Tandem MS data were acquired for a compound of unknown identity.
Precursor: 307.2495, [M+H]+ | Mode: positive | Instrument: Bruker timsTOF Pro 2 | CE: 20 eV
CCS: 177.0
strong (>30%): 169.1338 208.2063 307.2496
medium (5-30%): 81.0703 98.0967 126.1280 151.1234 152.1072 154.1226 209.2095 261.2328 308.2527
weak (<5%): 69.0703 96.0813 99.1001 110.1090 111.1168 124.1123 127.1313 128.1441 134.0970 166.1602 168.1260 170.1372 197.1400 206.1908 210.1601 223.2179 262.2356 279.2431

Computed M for [M+H]+: 307.2495 - 1.0073 = 306.2422
The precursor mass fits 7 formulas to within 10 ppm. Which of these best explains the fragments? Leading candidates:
C17H30N4O +0.9 ppm, 85%
C14H31FN4O2 -2.9 ppm, 20%
C15H35N2O2P -4.5 ppm, 21%
C10H27FN10 +5.9 ppm, 23%
No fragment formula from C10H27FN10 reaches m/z 208.2063, yet C17H30N4O explains it as C14H26N+.
Taking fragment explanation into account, C17H30N4O ranks highest (+0.9 ppm; RDBE 5).
Here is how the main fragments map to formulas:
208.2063 C14H26N+, loss of C3H5N3O
197.1400 C9H17N4O+, loss of C8H14
126.1280 C8H16N+, loss of C9H15N3O
98.0967 C6H12N+, loss of C11H19N3O
81.0703 C6H9+, loss of C11H22N4O
Hence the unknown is CC(C)=CCCC(C)NC1CCCCC1n1cc(CO)nn1, corresponding to C17H30N4O.
